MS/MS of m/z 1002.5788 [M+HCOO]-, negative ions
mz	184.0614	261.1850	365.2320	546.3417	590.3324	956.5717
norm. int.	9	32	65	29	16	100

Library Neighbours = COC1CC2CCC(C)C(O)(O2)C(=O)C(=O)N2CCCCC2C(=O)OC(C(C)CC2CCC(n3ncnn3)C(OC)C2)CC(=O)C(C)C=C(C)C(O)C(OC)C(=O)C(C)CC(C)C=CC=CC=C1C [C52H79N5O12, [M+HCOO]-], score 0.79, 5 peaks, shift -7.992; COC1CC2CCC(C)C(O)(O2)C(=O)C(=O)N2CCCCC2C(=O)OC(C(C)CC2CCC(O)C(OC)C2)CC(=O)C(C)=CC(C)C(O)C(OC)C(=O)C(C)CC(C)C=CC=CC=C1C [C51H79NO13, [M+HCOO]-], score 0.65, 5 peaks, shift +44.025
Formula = C53H83NO14
Precursor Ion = C54H84NO16-
Smiles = COC1CC2CCC(C)C(O)(O2)C(=O)C(=O)N2CCCCC2C(=O)OC(C(C)CC2CCC(OCCO)C(OC)C2)CC(=O)C(C)C=C(C)C(O)C(OC)C(=O)C(C)CC(C)C=CC=CC=C1C
Name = 001, RAD
Instrument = Orbitrap ID-X
Collision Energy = NCE 15%
